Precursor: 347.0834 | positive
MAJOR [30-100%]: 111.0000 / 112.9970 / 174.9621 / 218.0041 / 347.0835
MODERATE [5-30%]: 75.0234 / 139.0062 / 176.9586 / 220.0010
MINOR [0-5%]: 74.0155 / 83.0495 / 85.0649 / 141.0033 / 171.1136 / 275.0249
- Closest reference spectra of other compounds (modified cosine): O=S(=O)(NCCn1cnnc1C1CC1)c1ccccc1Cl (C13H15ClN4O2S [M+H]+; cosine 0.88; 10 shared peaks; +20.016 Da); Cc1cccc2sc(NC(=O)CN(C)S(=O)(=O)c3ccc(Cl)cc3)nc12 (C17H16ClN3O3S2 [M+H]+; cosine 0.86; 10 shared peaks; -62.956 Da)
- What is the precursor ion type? [M+H]+
- Mass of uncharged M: 346.0754
- Molecular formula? C14H19ClN2O4S
- SMILES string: CN(CC(=O)NCC1CCOC1)S(=O)(=O)c1ccc(Cl)cc1
- Which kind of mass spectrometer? Bruker timsTOF Pro 2
- Energy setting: stepped 20/40/60 eV
- Collision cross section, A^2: 180.0
